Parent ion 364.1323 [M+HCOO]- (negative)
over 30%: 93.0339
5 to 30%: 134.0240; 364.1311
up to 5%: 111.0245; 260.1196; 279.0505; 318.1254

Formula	C16H21N3O2S
Groups	tertiary amine, nitrile, sulfonamide, benzene ring, pyrrolidine
Smiles	CN(C1CCN(Cc2ccc(C#N)cc2)C1)S(=O)(=O)C1CC1
Instrument	Orbitrap ID-X
Collision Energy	stepped or merged NCE 20/30/60
